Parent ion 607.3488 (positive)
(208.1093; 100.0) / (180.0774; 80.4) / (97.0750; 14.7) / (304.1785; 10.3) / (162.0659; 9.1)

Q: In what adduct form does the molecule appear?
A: [2M+H]+
Q: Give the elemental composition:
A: C15H21N5O2
Q: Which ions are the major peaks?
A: 304.1785 C15H22N5O2+, 208.1093 C10H14N3O2+, 180.0774 C8H10N3O2+, 162.0659 C8H8N3O+, 97.0750 C5H9N2+
Q: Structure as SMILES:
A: CCOC(=O)c1cnc(NCCn2ccnc2CC)nc1C
Q: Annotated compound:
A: ethyl 2-{[2-(2-ethyl-1H-imidazol-1-yl)ethyl]amino}-4-methylpyrimidine-5-carboxylate
Q: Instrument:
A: Bruker timsTOF Pro 2
Q: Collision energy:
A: 60 eV
Q: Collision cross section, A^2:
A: 231.7
